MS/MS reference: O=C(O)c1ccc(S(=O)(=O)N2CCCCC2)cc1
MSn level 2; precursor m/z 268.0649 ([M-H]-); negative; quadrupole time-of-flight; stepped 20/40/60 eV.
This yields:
(63.9627, 7) [O2S-]
(64.9705, 4) [HO2S-]
(76.0320, 9) [C6H4-]
(139.9936, 23) [C6H4O2S-]
(148.0437, 29) [C5H10NO2S-]
(224.0749, 100) [C11H14NO2S-]
(268.0650, 21) [C12H14NO4S-]
